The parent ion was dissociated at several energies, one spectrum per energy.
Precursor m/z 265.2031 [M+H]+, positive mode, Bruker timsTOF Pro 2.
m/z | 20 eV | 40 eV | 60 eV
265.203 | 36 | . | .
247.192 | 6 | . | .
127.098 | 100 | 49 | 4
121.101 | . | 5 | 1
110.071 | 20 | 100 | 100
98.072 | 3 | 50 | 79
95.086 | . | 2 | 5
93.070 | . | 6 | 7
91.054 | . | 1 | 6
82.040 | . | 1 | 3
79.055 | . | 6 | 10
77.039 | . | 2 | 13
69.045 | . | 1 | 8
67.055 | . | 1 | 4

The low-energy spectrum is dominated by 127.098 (C5H11N4+), the high-energy spectrum by 110.071 (C5H8N3+).
FRAGMENTS: 127.098 C5H11N4+; 110.071 C5H8N3+; 98.072 C4H8N3+; 79.055 C6H7+; 77.039 C6H5+
FORMULA: C14H24N4O
SMILES: c1nnc(CCNC(=O)CCC2CCCCC2)n1C
